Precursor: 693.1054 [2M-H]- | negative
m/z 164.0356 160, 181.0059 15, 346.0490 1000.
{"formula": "C17H14ClNO5", "fragments": "346.0490 C17H13ClNO5-, 164.0356 C8H6NO3-", "rdbe": "11", "name": "3-[(1,3-dioxaindan-4-yl)formamido]-3-(3-chlorophenyl)propanoic acid", "smiles": "O=C(O)CC(NC(=O)c1cccc2c1OCO2)c1cccc(Cl)c1", "instrument": "Bruker timsTOF Pro 2", "collision_energy": "40 eV", "ccs": "245.0"}
